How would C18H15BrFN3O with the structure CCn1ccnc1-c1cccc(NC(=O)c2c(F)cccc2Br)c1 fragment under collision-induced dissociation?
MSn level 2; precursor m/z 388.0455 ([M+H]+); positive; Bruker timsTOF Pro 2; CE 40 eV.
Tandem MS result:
peak | mz | rel. int. | Ion
:-: | :-: | :-: | :-:
1 | 143.061 | 6 | C9H7N2+
2 | 159.081 | 5 | 
3 | 161.072 | 5 | 
4 | 186.068 | 4 | C10H8N3O+
5 | 187.111 | 4 | 
6 | 189.103 | 2 | 
7 | 200.935 | 40 | C7H3BrFO+
8 | 342.005 | 6 | C16H10BrFN3+
9 | 360.015 | 100 | C16H12BrFN3O+
10 | 388.047 | 65 | C18H16BrFN3O+
